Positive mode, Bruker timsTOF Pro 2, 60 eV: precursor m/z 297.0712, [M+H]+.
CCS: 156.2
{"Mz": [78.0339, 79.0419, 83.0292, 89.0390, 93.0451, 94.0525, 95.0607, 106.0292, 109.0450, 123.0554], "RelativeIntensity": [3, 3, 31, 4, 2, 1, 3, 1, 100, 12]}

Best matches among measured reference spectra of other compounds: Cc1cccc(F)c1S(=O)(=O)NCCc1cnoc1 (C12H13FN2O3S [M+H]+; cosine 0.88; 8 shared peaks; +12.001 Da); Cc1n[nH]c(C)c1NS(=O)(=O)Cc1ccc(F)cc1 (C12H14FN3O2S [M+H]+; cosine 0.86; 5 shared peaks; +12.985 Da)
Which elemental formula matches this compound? C13H13FN2O3S
Unsaturation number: 8
Putative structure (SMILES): Fc1cccc(CS(=O)(=O)Nc2ncccc2OC)c1
